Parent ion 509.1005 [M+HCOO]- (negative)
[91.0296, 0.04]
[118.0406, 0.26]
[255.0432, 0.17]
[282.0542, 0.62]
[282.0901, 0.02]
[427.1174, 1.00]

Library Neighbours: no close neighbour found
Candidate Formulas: C10H22F5N6O5PS (-1.6 ppm), C12H23ClF5N4O5P (+1.8 ppm), C22H18Cl2N8 (-1.8 ppm), C12H25F4N2O8PS (+3.8 ppm), C14H24ClF3N6O2S2 (-4.3 ppm); 207 CHNOPSFCl formulas within 5 ppm
Formula: C22H18Cl2N8
Fragments: 427.1174 C22H16ClN8-; 118.0406 C6H4N3-; 91.0296 C5H3N2-
Smiles: Cc1cnc(-c2cnc(NCCNc3ccc(C#N)cn3)nc2-c2ccc(Cl)cc2Cl)[nH]1
Instrument: Orbitrap ID-X
Collision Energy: merged NCE 15/20/60
